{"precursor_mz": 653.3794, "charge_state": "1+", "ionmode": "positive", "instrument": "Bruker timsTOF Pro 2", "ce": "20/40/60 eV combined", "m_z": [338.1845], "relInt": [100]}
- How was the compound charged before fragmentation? [2M+Na]+
- Empirical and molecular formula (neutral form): C18H25N3O2
- Write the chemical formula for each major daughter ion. 338.1845 C18H25N3NaO2+
